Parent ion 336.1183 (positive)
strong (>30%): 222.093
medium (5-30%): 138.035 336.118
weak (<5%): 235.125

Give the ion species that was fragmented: [M+H]+. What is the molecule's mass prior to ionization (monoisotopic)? 335.1104. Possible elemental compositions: C11H21F4N3S2 (-0.8 ppm), C16H18FN3O2S (+1.9 ppm), C14H23FNO3PS (-3.0 ppm), C9H22ClN3O8 (+4.4 ppm), C19H17N3OS (+5.3 ppm); 69 CHNOPSFCl formulas within 10 ppm. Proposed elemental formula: C16H18FN3O2S. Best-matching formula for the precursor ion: C16H19FN3O2S+. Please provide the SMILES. CC(C)CC(=O)Nc1ccc(C(=O)N(C)c2nccs2)cc1F. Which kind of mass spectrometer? Bruker timsTOF Pro 2. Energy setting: 20 eV. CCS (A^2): 185.6.
